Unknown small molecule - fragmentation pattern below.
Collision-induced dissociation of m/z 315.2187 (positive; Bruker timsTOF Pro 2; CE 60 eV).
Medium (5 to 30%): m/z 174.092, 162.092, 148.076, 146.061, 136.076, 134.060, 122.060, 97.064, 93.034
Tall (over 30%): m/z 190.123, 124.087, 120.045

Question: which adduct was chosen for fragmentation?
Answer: [M+H]+
Question: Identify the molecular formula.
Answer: C18H26N4O
Question: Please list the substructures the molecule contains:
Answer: aniline nitrogen; benzene ring; piperidine
Question: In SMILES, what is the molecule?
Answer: c1(COc2ccccc2N2CCCC(C)C2)nnc(C)n1CC
